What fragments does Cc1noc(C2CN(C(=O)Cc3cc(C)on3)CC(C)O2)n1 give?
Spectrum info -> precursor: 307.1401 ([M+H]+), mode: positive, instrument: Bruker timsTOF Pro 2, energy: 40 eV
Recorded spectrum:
strong (>30%): 124.0398 96.0449 100.0764
medium (5-30%): 184.1085 72.0816 70.0662 83.0250 110.0607
weak (<5%): 82.0291 126.0661 82.0652 114.0556 127.0513 115.0506 98.0610 126.0552
Ion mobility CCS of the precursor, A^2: 161.9
